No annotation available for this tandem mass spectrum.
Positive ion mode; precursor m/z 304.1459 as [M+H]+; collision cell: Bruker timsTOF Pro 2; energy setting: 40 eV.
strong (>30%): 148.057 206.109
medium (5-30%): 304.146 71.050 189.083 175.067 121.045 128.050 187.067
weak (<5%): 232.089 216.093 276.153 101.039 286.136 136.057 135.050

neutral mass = 303.1383
formula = C16H18FN3O2
rdbe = 9
groups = amide, benzene ring, imidazole, aryl fluoride
smiles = Cc1nccn1-c1ccc(F)cc1CNC(=O)C1CCCO1
